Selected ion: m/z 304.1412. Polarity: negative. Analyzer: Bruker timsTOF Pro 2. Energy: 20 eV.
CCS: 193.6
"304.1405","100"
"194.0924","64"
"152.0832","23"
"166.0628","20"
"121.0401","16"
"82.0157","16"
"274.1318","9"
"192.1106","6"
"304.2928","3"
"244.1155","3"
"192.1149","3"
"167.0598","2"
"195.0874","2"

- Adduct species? [M-H]-
- Formula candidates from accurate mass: C14H19N5O3 (-1.0 ppm), C13H23NO7 (+3.4 ppm), C10H23N7S2 (+9.3 ppm), C14H19F4N3 (-9.9 ppm); 19 CHNOPSFCl formulas within 10 ppm
- Provide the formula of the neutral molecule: C14H19N5O3
- Which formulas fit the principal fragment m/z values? 274.1318 C13H16N5O2-; 194.0924 C9H12N3O2-; 166.0628 C7H8N3O2-; 152.0832 C7H10N3O-; 121.0401 C6H5N2O-
- Deduced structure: CCn1cc(C(=O)NC2COCC2Oc2cn[nH]c2)c(C)n1
